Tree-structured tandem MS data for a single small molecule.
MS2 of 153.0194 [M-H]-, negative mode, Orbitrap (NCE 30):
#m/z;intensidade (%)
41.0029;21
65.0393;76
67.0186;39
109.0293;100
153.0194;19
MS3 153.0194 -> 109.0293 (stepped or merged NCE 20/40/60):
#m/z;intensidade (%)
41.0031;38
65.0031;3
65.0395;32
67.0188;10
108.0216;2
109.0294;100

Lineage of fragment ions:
C7H5O4- -(CO2)-> C6H5O2-
{"formula": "C7H6O4", "np_class": "Shikimates and Phenylpropanoids > Phenolic acids (C6-C1)", "smiles": "O=C(O)c1ccc(O)cc1O", "name": "2,4-dihydroxybenzoic acid", "reported_from": "Olea europaea"}
